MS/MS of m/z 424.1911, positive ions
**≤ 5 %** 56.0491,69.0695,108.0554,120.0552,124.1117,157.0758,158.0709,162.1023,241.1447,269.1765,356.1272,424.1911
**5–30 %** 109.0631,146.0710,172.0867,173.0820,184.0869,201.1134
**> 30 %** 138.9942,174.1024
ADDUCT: [M+H]+
FORMULA: C23H26ClN5O
FRAGMENTS: 184.0869 C11H10N3+, 174.1024 C10H12N3+, 173.0820 C9H9N4+, 146.0710 C8H8N3+, 138.9942 C7H4ClO+
CLASS: Organoheterocyclic compounds > Piperidines
GROUPS: amide, benzene ring, pyridine, piperidine, aryl chloride
NAME: 1-(2-CHLOROBENZOYL)-N-CYCLOPENTYL-1'H-SPIRO[PIPERIDINE-4,2'-PYRIDO[2,3-B]PYRAZIN]-3'-AMINE
SMILES: O=C(c1ccccc1Cl)N1CCC2(CC1)Nc1cccnc1N=C2NC1CCCC1
INSTRUMENT: Orbitrap ID-X
COLLISION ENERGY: NCE 60
